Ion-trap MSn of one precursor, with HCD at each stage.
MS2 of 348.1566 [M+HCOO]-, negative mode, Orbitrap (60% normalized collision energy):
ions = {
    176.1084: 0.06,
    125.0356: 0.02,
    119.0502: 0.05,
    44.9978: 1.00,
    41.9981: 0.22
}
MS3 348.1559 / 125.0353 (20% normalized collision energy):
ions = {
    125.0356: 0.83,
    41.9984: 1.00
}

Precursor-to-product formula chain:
C17H22N3O5-, minus C12H17NO3 gives C5H5N2O2-
Which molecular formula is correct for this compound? C16H21N3O3. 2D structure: NC(=O)NC1(C(=O)N2CCC(c3ccc(O)cc3)CC2)CC1.
